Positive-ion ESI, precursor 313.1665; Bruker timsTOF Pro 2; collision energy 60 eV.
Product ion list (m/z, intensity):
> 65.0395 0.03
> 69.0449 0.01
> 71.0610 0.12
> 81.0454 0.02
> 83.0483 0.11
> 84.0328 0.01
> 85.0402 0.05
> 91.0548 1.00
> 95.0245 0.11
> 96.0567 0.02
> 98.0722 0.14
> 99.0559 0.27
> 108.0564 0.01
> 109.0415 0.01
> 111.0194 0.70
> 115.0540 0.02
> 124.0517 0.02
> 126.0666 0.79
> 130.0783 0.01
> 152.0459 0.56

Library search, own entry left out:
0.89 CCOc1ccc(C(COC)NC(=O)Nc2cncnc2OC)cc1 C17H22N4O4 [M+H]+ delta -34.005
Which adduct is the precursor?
[M+H]+
Deduce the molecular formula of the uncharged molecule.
C17H20N4O2
Which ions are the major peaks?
152.0459 C6H6N3O2+, 126.0666 C5H8N3O+, 98.0722 C4H8N3+, 91.0548 C7H7+, 83.0483 C5H7O+
Diagnostic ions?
91.0548 = benzyl/tropylium
Structure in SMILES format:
COc1ncncc1NC(=O)NC(Cc1ccccc1)C1CC1
